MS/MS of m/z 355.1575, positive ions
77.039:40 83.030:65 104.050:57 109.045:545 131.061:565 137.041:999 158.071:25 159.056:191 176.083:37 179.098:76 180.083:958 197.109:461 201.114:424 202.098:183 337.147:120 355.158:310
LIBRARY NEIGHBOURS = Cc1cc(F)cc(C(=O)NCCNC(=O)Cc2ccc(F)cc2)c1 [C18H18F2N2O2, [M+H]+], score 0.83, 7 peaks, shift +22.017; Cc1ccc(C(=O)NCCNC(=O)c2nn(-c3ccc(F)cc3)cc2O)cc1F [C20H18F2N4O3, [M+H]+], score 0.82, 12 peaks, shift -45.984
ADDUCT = [M+H]+
FORMULA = C19H19FN4O2
DIAGNOSTIC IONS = 109.045 = fluorobenzyl; 77.039 = phenyl
SMILES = Cc1ccc(C(=O)NCCNC(=O)Cc2n[nH]c3ccccc23)cc1F
INSTRUMENT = Bruker timsTOF Pro 2
COLLISION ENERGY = stepped 20/40/60 eV
CCS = 185.8
